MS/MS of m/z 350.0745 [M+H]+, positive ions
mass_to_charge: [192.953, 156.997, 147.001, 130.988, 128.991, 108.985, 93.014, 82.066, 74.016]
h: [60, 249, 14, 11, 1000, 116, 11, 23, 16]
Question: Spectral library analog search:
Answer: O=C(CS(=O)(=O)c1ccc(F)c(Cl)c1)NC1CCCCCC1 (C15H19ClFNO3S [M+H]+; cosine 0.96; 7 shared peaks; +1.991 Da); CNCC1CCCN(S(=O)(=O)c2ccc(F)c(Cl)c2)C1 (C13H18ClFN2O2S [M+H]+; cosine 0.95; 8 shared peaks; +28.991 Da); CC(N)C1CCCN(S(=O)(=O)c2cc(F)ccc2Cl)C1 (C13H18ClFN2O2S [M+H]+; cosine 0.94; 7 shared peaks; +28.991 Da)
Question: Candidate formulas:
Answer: C13H17ClFN3O3S (+2.6 ppm), C19H12FN3OS (-3.7 ppm), C13H20ClN3O2S2 (-3.8 ppm), C11H19ClF2NO5P (+4.2 ppm); 108 CHNOPSFCl formulas within 10 ppm
Question: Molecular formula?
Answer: C13H17ClFN3O3S
Question: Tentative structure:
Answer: CNC(=O)NC1CCCN(S(=O)(=O)c2ccc(F)c(Cl)c2)C1
Question: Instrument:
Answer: Bruker timsTOF Pro 2
Question: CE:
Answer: 60 eV
Question: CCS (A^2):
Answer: 174.9
